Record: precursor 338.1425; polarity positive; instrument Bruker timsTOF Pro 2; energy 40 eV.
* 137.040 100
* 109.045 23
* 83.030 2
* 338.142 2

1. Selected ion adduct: [M+H]+
2. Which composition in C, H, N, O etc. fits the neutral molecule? C18H16FN5O
3. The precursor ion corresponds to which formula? C18H17FN5O+
4. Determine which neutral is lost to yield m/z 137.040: C10H11N5
5. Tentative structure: c1cc(F)c(C)cc1C(=O)N1CCn2c(nnc2-c2cccnc2)C1
6. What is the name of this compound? 3-[7-(4-fluoro-3-methylbenzoyl)-5H,6H,7H,8H-[1,2,4]triazolo[4,3-a]pyrazin-3-yl]pyridine
